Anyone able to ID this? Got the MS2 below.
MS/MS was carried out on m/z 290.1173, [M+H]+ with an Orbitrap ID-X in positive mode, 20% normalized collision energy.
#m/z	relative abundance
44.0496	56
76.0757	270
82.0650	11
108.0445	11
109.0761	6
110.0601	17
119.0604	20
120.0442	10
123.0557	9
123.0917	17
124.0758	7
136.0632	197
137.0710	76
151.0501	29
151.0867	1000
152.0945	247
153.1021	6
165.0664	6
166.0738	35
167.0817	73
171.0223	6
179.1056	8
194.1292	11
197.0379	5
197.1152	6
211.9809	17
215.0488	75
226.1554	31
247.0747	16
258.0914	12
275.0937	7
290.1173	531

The [M+H]+ assignment implies a neutral mass of 290.1173 - 1.0073 = 289.1100 Da.
With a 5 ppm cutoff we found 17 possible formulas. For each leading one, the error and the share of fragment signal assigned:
C9H13F2N7O2 +0.5 ppm, 97%
C10H17FN5O2P -1.3 ppm, 93%
C11H19N3O4S +1.4 ppm, 99%
C11H17ClFN5O -1.9 ppm, 87%
C12H12FN7O +4.5 ppm, 89%
The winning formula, C11H19N3O4S, shows a +1.4 ppm deviation and RDBE 4.
MS2 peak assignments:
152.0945 C8H12N2O+, loss of C3H8NO3S
151.0867 C8H11N2O+, loss of C3H9NO3S
137.0710 C7H9N2O+, loss of C4H11NO3S
136.0632 C7H8N2O+, loss of C4H12NO3S
76.0757 C3H10NO+, loss of C8H10N2O3S
The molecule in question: N-ethyl-2-methoxy-5-[(2-methoxyethyl)amino]pyridine-4-sulfonamide (C11H19N3O4S), SMILES C(COC)Nc1cnc(OC)cc1S(=O)(=O)NCC.
